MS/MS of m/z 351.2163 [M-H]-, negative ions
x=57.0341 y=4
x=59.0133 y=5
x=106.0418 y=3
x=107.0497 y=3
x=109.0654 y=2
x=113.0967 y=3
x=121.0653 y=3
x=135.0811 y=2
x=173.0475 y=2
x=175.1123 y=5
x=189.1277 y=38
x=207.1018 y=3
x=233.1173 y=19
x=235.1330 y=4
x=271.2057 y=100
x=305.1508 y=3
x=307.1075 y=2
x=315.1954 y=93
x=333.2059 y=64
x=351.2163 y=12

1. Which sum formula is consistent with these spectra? C20H32O5
2. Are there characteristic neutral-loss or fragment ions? 59.0133 = acetate or sugar cross-ring ion
3. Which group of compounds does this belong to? Eicosanoids
4. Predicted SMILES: CCCCCC(O)C=CC1C(O)CC(=O)C1CC=CCCCC(=O)O
5. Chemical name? Prostaglandin E2
6. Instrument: Orbitrap ID-X
7. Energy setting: stepped or merged NCE 15/20/60
